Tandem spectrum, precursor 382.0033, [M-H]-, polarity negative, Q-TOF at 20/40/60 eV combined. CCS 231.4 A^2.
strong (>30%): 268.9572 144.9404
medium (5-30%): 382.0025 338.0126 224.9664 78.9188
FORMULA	C14H14BrN3O5
SMILES	O=C(O)C1COCCN1C(=O)c1ccc(Cn2cc(Br)cn2)o1
NAME	4-{5-[(4-bromo-1H-pyrazol-1-yl)methyl]furan-2-carbonyl}morpholine-3-carboxylic acid
